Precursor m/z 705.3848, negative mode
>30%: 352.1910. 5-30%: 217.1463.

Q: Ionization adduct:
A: [2M-H]-
Q: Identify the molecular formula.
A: C18H23N7O
Q: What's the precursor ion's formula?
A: C36H45N14O2-
Q: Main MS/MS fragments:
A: 352.1910 C18H22N7O-, 217.1463 C12H17N4-
Q: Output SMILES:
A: CNc1cnc(C(=O)N2CC(c3nc(C4CC4)n[nH]3)C(C3CC3)C2)cn1
Q: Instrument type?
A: Bruker timsTOF Pro 2
Q: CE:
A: stepped 20/40/60 eV
Q: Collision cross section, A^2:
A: 269.1
